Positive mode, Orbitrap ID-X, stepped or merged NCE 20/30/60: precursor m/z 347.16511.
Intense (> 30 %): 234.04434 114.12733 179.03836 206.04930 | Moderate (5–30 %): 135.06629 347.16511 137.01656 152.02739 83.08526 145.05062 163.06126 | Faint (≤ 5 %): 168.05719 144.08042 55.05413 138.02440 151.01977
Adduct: [M+H]+
Precursor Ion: C16H23N6OS+
Formula: C16H22N6OS
Name: 5-[[cyclohexyl(methyl)amino](1-methyl-1H-pyrazol-4-yl)methyl][1,3]thiazolo[3,2-b][1,2,4]triazol-6-ol
Smiles: CN(C1CCCCC1)C(c1cnn(C)c1)c1sc2ncnn2c1O
